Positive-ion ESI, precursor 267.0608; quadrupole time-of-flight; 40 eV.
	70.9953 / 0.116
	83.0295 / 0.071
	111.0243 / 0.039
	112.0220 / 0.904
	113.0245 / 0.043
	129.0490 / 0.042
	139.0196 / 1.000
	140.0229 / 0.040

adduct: [M+H]+
neutral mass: 266.0525
formula: C12H11FN2O2S
fragments: 139.0196 C7H4FO2+; 112.0220 C5H6NS+; 111.0243 C6H4FO+; 83.0295 C5H4F+
smiles: Cc1nc(CNC(=O)c2c(O)cccc2F)cs1
